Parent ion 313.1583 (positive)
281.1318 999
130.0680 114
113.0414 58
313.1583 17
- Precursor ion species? [M+H]+
- Exact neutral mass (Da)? 312.1508
- Provide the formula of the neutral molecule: C15H24N2O3S
- Assign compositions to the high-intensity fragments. 281.1318 C14H21N2O2S+; 130.0680 C6H12NS+; 113.0414 C6H9S+
- Functional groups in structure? amide; methoxy; thioether
- Identify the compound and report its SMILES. COC1(CNC(=O)CCc2c(C)noc2C)CCSCC1
- Structure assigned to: 3-(3,5-Dimethyl-1,2-oxazol-4-yl)-N-[(4-methoxythian-4-yl)methyl]propanamide
- Which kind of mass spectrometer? Orbitrap ID-X
- Collision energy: NCE 15
